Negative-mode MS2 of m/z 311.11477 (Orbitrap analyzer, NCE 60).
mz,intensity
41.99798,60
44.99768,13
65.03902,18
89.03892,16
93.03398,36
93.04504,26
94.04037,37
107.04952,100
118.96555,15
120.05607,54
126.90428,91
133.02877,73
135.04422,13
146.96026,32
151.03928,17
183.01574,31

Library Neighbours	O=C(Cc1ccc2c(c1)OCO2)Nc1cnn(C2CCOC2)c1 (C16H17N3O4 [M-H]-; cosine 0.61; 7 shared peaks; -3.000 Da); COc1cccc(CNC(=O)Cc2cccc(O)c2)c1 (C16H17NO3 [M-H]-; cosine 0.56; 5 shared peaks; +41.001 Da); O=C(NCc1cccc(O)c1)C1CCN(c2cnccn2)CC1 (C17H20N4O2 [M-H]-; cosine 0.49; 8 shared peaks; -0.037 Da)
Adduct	[M-H]-
Formula	C16H16N4O3
Fragments	120.05607 C6H6N3-, 94.04037 C4H4N3-, 93.03398 C6H5O-, 65.03902 C5H5-, 41.99798 CNO-
Name	2-(2H-1,3-benzodioxol-5-yl)-1-{3-[(pyrimidin-4-yl)amino]azetidin-1-yl}ethan-1-one
Smiles	c1nccc(NC2CN(C(=O)Cc3ccc4c(c3)OCO4)C2)n1
